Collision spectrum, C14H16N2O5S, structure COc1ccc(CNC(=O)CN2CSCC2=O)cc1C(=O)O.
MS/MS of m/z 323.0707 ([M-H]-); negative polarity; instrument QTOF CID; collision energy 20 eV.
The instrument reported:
- +++ (>30%): 210.059
- ++ (5-30%): 218.070 279.082
- + (<5%): 231.077 323.071
Collision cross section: 170.2
